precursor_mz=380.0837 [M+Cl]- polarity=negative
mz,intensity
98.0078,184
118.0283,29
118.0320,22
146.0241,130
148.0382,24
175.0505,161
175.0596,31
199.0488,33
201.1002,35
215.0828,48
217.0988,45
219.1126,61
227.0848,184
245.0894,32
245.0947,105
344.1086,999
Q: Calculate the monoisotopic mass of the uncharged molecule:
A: 345.1147
Q: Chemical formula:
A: C17H19N3O3S
Q: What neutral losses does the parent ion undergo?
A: ClH (hydrogen chloride) to 344.1086
Q: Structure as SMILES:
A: N1(C(=O)c2cccc(NC(=O)c3csnc3C)c2)CCCC(O)C1
Q: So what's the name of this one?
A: N-[3-(3-hydroxypiperidine-1-carbonyl)phenyl]-3-methyl-1,2-thiazole-4-carboxamide
Q: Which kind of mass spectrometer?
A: Bruker timsTOF Pro 2
Q: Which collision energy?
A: 40 eV
Q: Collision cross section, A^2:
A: 259.6
